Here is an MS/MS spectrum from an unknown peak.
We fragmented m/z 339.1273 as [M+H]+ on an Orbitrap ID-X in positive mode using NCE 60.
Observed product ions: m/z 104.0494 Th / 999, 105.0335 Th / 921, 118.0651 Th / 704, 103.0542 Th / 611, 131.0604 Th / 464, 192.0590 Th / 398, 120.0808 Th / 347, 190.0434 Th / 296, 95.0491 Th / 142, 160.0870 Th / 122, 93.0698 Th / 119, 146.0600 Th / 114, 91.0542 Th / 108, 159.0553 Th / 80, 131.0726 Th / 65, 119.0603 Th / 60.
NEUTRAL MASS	338.1201
PRECURSOR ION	C18H19N4OS+
FORMULA	C18H18N4OS
GROUPS	amide; thioether; benzene ring
SMILES	c1(-c2nnc(SCC(=O)Nc3ccc(C)cc3)n2C)ccccc1
